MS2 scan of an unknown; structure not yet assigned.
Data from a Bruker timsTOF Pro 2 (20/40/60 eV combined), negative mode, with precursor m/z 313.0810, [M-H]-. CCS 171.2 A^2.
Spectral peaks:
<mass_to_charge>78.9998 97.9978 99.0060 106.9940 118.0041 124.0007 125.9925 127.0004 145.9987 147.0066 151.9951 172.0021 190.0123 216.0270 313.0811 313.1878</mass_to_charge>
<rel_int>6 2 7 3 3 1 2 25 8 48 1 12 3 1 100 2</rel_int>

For [M-H]- the neutral molecule weighs 313.0810 + 1.0073 = 314.0883.
65 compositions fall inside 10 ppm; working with C14H13F3N2O3 (+1.4 ppm; RDBE 8).
Explained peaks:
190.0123 C7H3F3NO2-, loss of C7H9NO
172.0021 C7HF3NO-, loss of C7H11NO2
147.0066 C6H2F3O-, loss of C8H10N2O2
145.9987 C6HF3O-, loss of C8H11N2O2
127.0004 C6HF2O-, loss of C8H11FN2O2
Substructure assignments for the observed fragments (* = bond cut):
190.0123 *NC(=O)c1cc(F)c(F)c(O)c1F
172.0021 *NC(=O)c1cc(F)c(F)c(*)c1F
147.0066 *c1cc(F)c(F)c(O)c1F
145.9987 *c1cc(F)c(F)c(O)c1F
The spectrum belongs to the C14H13F3N2O3 compound Cc1noc(C)c1C(C)NC(=O)c1cc(F)c(F)c(O)c1F.
